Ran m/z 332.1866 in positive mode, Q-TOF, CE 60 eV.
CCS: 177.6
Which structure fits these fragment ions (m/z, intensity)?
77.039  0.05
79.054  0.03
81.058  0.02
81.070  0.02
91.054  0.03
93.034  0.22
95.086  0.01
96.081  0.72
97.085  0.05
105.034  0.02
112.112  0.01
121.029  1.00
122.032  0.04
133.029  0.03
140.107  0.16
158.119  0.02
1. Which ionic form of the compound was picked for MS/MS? [M+H]+
2. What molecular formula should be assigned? C19H25NO4
3. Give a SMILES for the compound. O=C(O)CCC1CCCN(C(=O)c2ccccc2OCC2CC2)C1
